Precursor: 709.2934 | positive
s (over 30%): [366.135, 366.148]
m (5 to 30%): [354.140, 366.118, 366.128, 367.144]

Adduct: [2M+Na]+
Formula: C16H20F3N3O2
Instrument: Bruker timsTOF Pro 2
Collision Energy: 20 eV
Ccs: 255.4
